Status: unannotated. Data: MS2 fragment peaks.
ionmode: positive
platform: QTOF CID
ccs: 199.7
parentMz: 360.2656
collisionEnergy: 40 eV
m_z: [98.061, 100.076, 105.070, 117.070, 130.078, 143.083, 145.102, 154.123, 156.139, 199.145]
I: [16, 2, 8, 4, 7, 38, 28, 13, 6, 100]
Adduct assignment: [M+H]+
Any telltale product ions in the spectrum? 100.076 = methylene-morpholinium
Suggest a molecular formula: C21H33N3O2
Substructure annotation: tertiary amine; urea; benzene ring; morpholine
Structure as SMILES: Cc1ccc(CC2CN(C(=O)NCC3CN(CC(C)C)CCO3)C2)cc1
Name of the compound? 3-[(4-methylphenyl)methyl]-N-{[4-(2-methylpropyl)morpholin-2-yl]methyl}azetidine-1-carboxamide
